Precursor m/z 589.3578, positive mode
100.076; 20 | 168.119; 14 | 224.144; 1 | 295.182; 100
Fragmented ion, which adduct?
[2M+H]+
What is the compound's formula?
C16H23FN2O2
Major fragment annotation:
100.076 C5H10NO+
Substructures:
amide, secondary amine, benzene ring, morpholine, aryl fluoride
Structure, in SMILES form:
CC1OCCNC1C(=O)NCC(C)(C)c1ccccc1F
Which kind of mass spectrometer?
Bruker timsTOF Pro 2
Collision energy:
40 eV
Collision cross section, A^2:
235.7
